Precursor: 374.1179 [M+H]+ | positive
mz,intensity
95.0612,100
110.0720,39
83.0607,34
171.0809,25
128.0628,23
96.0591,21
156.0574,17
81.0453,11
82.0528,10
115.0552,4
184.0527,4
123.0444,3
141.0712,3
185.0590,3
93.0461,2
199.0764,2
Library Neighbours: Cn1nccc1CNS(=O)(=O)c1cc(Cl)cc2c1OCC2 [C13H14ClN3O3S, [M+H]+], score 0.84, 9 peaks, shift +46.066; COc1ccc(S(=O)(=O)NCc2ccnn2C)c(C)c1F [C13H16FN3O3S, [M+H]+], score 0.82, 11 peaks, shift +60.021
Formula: C18H19N3O4S
Fragments: 110.0720 C5H8N3+; 95.0612 C5H7N2+; 83.0607 C4H7N2+
Smiles: COc1ccc(Oc2ccc(S(=O)(=O)NCc3ccnn3C)cc2)cc1
Instrument: Bruker timsTOF Pro 2
Collision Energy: 60 eV
Ccs: 197.8
